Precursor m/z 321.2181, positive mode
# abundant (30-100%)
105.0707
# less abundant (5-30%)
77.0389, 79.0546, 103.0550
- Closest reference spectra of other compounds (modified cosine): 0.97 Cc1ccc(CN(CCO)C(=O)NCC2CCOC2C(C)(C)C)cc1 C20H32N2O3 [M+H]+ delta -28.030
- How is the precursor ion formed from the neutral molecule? [M+H]+
- Formula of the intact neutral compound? C18H28N2O3
- Looking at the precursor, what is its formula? C18H29N2O3+
- Indicative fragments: 77.0389 = phenyl
- Moieties: alcohol, urea, benzene ring, morpholine
- Please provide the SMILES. c1(C)ccccc1C(CC(C)C)NC(=O)N1CCOC(CO)C1
- Which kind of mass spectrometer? Bruker timsTOF Pro 2
- Collision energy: 60 eV
- CCS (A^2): 179.3
